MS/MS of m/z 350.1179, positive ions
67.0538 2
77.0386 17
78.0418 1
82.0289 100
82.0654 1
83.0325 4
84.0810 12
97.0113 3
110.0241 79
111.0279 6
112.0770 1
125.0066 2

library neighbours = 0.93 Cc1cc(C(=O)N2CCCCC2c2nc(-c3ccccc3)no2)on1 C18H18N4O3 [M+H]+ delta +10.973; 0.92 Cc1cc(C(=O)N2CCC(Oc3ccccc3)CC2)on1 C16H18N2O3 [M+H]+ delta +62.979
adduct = [M+H]+
candidate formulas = C12H22ClF2NO6 (+0.7 ppm), C16H19N3O4S (+2.9 ppm), C15H22Cl2FN3O (-5.1 ppm), C9H13F6N7O (+5.9 ppm); 88 CHNOPSFCl formulas within 10 ppm
formula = C16H19N3O4S
fragments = 110.0241 C5H4NO2+, 97.0113 C5H5S+, 84.0810 C5H10N+, 82.0289 C4H4NO+, 77.0386 C6H5+
smiles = Cc1cc(C(=O)N2CCCC(NS(=O)(=O)c3ccccc3)C2)on1
instrument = Bruker timsTOF Pro 2
collision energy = 60 eV
ccs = 178.2
